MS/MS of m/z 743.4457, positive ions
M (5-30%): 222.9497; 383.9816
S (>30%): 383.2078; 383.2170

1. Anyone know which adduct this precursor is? [2M+Na]+
2. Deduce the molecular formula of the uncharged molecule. C18H28N6O2
3. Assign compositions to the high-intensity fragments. 383.2170 C18H28N6NaO2+
4. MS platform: Bruker timsTOF Pro 2
5. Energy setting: 40 eV
6. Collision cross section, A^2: 285.8
